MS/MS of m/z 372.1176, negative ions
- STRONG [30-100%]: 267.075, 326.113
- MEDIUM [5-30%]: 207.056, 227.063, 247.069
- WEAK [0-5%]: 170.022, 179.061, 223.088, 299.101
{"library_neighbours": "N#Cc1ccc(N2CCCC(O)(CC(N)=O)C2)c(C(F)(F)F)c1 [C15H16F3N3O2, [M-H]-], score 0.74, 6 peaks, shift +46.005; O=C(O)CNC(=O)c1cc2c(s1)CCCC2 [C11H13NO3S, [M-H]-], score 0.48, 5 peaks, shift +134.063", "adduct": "[M+HCOO]-", "candidate_formulas": "C15H16F3N3O2 (-0.2 ppm), C10H14FN9O3 (-3.0 ppm), C12H17F4N3O3 (-3.7 ppm), C13H15F6N3 (+7.3 ppm); 50 CHNOPSFCl formulas within 10 ppm", "formula": "C15H16F3N3O2", "groups": "amide, alcohol, aniline nitrogen, nitrile, benzene ring, piperidine, trifluoromethyl", "smiles": "N#Cc1cc(N2CCCC(O)(CC(N)=O)C2)ccc1C(F)(F)F", "instrument": "Bruker timsTOF Pro 2", "collision_energy": "20 eV", "ccs": "177.8"}
